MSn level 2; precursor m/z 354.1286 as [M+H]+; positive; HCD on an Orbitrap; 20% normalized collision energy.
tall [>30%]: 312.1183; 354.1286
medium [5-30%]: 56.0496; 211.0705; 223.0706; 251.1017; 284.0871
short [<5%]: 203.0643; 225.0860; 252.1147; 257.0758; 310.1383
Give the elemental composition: C16H20FN3O3S
Fragment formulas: 312.1183 C14H19FN3O2S+, 284.0871 C12H15FN3O2S+, 251.1017 C13H16FN2S+, 223.0706 C11H12FN2S+, 211.0705 C10H12FN2S+
What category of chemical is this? Thiomorpholines
Tentative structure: CC(=O)NCC1CN(c2ccc(N3CCSCC3)c(F)c2)C(=O)O1
Compound: Sutezolid
